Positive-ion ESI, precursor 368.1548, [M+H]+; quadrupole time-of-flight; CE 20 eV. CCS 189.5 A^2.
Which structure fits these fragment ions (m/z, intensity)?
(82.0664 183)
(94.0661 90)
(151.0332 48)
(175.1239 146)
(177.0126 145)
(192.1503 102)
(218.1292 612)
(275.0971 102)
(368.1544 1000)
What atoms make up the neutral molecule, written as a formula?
C19H21N5OS
What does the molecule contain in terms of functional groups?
amide, tertiary amine, aniline nitrogen, pyridine, piperidine, thiophene
Structure, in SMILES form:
Nc1c(C(=O)NC2CCN(Cc3cccnc3)CC2)sc2ncccc12
